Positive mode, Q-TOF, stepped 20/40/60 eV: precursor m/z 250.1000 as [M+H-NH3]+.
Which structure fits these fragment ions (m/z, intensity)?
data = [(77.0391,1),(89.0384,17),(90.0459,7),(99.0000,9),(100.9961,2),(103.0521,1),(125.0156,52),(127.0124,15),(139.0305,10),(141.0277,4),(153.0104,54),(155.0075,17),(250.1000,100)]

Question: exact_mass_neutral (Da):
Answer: 266.1186
Question: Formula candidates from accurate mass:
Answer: C11H22O5S (+1.8 ppm), C14H19ClN2O (+2.6 ppm), C7H13F3N8 (-8.5 ppm); 18 CHNOPSFCl formulas within 10 ppm
Question: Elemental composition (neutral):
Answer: C14H19ClN2O
Question: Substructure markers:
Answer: 125.0156 = chlorobenzyl
Question: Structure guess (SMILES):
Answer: Cc1cc(C(=O)N2CCCCC2CN)ccc1Cl
